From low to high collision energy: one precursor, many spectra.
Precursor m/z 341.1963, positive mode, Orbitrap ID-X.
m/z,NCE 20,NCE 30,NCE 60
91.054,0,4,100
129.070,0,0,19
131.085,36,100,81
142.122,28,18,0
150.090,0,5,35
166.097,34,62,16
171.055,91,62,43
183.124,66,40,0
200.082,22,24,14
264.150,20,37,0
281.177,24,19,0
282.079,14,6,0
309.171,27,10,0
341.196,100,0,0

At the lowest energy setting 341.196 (C19H25N4O2+) is the base peak; at the highest, 91.054 (C7H7+) is.
- Give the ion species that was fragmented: [M+H]+
- What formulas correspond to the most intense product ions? 309.171 C18H21N4O+; 281.177 C17H21N4+; 200.082 C11H10N3O+; 183.124 C8H15N4O+; 166.097 C8H12N3O+; 150.090 C7H10N4+; 131.085 C10H11+; 129.070 C10H9+
- Which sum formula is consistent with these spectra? C19H24N4O2
- Annotation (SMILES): c1ccc(C(C(=O)NC2CCCn3nc(COC)nc32)C2CC2)cc1
